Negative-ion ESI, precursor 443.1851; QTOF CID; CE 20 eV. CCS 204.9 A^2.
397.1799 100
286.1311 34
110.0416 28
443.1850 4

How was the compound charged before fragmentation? [M+HCOO]-
Monoisotopic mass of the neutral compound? 398.1867
Suggest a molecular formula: C20H23FN6O2
Determine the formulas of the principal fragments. 397.1799 C20H22FN6O2-; 286.1311 C14H16N5O2-; 110.0416 C6H5FN-
What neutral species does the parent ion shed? CH2O2 (formic acid from the adduct) to 397.1799
Annotation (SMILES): Cc1c(-c2cc(CN3CCC(NC(=O)Nc4ccc(F)cc4)C3)on2)cnn1C
What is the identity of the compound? 3-(1-{[3-(1,5-dimethyl-1H-pyrazol-4-yl)-1,2-oxazol-5-yl]methyl}pyrrolidin-3-yl)-1-(4-fluorophenyl)urea
